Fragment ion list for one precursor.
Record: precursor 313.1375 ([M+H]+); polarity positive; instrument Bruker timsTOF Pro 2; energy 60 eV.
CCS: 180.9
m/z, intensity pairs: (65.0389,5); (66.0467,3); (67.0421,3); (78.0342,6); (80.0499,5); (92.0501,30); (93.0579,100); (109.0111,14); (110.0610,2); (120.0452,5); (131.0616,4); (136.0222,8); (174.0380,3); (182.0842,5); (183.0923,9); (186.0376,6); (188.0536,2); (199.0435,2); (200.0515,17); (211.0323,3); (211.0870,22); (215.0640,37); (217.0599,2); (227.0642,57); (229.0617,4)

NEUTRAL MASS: 312.1296
PRECURSOR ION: C18H21N2OS+
FORMULA: C18H20N2OS
GROUPS: amide, thioether, benzene ring, pyridine
SMILES: Cc1ccc(C(=O)Nc2ccccc2SC2CCCC2)cn1
